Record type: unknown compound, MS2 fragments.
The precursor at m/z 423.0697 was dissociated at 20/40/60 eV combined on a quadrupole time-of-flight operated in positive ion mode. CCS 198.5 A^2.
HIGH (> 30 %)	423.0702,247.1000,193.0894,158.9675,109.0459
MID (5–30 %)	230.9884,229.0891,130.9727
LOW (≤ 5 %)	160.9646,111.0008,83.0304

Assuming [M+H]+, what neutral mass results? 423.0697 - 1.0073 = 422.0624 Da.
Mass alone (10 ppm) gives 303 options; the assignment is C18H16ClFN4O3S, error +2.0 ppm, RDBE 12.
How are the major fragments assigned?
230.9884 C9H8ClO3S+, loss of C9H9FN4
109.0459 C7H6F+, loss of C11H11ClN4O3S; fluorobenzyl
Fragment-to-structure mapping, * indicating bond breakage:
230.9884 *C(=O)CCS(=O)(=O)c1ccccc1Cl
109.0459 *Cc1cccc(F)c1
We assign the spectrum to 3-(2-chlorobenzenesulfonyl)-N-{1-[(3-fluorophenyl)methyl]-1H-1,2,4-triazol-3-yl}propanamide, formula C18H16ClFN4O3S, SMILES O=C(CCS(=O)(=O)c1ccccc1Cl)Nc1ncn(Cc2cccc(F)c2)n1.
